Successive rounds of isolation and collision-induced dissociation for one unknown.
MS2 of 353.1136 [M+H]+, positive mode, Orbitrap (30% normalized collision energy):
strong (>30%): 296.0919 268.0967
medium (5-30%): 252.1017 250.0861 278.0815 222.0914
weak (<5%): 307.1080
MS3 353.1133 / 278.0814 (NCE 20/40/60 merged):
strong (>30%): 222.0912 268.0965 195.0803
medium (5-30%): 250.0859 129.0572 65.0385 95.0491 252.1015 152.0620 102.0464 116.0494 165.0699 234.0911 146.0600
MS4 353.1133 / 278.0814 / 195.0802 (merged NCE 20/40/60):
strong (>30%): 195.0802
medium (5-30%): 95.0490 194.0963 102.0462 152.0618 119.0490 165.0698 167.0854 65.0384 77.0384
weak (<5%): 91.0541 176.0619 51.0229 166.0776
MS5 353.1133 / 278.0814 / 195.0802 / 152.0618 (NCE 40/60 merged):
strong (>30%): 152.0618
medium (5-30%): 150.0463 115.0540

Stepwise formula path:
C19H17N2O5+, minus C2H5NO2 gives C17H12NO3+
FORMULA: C19H16N2O5
CLASS: Carboxylic acids and derivatives / Amino acids, peptides, and analogues
SMILES: Cc1nc(C(=O)NCC(=O)O)c(O)c2ccc(Oc3ccccc3)cc12
NAME: Roxadustat
